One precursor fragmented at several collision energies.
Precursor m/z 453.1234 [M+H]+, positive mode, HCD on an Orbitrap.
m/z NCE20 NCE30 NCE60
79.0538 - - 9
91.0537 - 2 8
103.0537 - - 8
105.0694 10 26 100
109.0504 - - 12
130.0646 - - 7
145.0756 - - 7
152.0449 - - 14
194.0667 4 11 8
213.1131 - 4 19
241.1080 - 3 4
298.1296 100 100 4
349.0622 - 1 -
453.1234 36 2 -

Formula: C22H18ClFN6O2
Smiles: Cn1c(=O)c2c(n(C)c1=O)n1c(-c3c(F)cccc3Cl)nnc1n2CCc1ccccc1
